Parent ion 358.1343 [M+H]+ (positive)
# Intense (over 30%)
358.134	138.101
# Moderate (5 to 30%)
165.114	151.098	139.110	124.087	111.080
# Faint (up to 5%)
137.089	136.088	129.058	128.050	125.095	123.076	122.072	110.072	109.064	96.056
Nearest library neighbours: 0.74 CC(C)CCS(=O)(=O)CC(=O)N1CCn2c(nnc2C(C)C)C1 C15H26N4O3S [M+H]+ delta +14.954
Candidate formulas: C17H19N5O2S (+3.0 ppm), C14H23ClF3N3S (+4.7 ppm), C10H19F3N7O2P (-5.5 ppm), C21H21ClFNO (-7.1 ppm), C11H24N3O8P (-8.6 ppm); 79 CHNOPSFCl formulas within 10 ppm
Formula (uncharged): C17H19N5O2S
Which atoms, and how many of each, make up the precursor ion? C17H20N5O2S+
Fragment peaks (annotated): 165.114 C8H13N4+, 151.098 C7H11N4+, 138.101 C7H12N3+, 124.087 C6H10N3+
Enter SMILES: CC(C)c1nnc2n1CCN(S(=O)(=O)c1cccc3cnccc13)C2
What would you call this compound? 5-{[3-(propan-2-yl)-5H,6H,7H,8H-[1,2,4]triazolo[4,3-a]pyrazin-7-yl]sulfonyl}isoquinoline
Which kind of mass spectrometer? Bruker timsTOF Pro 2
Which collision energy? 20/40/60 eV combined
CCS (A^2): 184.5
